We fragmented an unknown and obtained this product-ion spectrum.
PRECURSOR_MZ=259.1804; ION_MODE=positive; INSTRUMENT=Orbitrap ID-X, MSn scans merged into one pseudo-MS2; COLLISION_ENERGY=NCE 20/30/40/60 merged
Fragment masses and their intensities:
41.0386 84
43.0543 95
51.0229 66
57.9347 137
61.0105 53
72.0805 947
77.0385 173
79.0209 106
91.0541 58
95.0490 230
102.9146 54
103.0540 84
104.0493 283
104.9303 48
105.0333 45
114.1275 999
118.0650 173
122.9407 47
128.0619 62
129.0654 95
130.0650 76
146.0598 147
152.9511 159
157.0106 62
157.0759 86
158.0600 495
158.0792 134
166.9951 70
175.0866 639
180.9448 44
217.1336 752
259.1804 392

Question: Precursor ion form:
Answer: [M+H-H2O]+
Question: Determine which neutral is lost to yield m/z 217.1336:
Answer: C3H6
Question: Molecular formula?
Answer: C16H24N2O2
Question: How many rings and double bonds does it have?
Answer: 6
Question: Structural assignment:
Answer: COc1ccc(C2C(CNC(C)=O)CCCN2C)cc1
